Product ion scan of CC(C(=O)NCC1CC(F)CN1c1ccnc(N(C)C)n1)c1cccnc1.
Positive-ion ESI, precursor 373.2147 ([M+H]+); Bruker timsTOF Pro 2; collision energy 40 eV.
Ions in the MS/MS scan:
373.2149 83 C19H26FN6O+
240.1622 29 C11H19FN5+
223.1361 100 C11H16FN4+
203.1302 69
134.0611 16 C8H8NO+
106.0653 47 C7H8N+
